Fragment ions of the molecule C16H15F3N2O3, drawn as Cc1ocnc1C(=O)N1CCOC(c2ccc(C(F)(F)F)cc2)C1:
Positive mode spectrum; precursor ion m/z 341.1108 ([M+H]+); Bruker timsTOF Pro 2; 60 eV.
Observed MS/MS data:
high, above 30% of base peak: [110.025]
mid, 5-30%: [109.043 128.063 130.066 133.046 159.042 [C8H6F3+] 165.052 177.052 [C8H8F3O+]]
